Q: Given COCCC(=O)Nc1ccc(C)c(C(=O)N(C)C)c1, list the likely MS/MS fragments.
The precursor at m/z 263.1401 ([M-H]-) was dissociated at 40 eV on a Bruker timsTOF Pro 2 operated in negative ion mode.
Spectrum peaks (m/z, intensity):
ion at 106.065, 18 C7H8N- | ion at 131.038, 14 C8H5NO- | ion at 132.045, 18 C8H6NO- | ion at 149.120, 7 | ion at 157.053, 17 C10H7NO- | ion at 160.065, 8 C9H8N2O- | ion at 175.088, 12 C10H11N2O- | ion at 177.101, 100 | ion at 231.115, 39 C13H15N2O2-
